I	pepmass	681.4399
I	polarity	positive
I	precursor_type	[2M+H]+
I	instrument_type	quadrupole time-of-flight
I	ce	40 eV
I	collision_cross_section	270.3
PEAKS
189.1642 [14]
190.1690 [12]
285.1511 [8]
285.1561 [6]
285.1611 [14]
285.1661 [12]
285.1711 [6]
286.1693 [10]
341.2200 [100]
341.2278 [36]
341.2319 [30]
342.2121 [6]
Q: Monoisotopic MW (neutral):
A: 340.2151
Q: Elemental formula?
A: C21H28N2O2
Q: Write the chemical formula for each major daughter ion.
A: 285.1611 C17H21N2O2+, 189.1642 C14H21+
Q: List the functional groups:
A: amide; benzene ring; pyridine
Q: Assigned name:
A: N-[2-(4-tert-butyl-2,6-dimethylphenyl)ethyl]-1-methyl-2-oxo-1,2-dihydropyridine-4-carboxamide
Q: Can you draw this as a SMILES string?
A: c1(C(C)(C)C)cc(C)c(CCNC(=O)c2ccn(C)c(=O)c2)c(C)c1
